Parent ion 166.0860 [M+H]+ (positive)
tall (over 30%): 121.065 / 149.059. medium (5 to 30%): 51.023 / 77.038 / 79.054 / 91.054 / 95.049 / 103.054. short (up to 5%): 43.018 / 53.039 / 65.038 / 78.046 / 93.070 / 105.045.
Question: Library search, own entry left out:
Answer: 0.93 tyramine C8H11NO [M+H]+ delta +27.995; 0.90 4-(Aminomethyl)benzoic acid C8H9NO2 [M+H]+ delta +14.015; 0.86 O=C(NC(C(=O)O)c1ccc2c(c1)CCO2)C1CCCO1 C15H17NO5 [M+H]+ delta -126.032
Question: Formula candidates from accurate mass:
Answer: C9H11NO2 (-1.5 ppm), C4H12ClN5 (+3.6 ppm)
Question: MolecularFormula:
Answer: C9H11NO2
Question: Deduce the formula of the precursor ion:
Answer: C9H12NO2+
Question: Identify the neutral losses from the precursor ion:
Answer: H3N (ammonia) to 149.059
Question: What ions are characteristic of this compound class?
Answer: 91.054 = benzyl/tropylium, 77.038 = phenyl
Question: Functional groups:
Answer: carboxylic acid; primary amine; benzene ring
Question: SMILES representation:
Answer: Cc1ccc(C(=O)O)cc1CN
Question: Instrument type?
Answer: Orbitrap ID-X, MSn scans merged into one pseudo-MS2
Question: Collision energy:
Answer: stepped or merged NCE 15/20/40/60
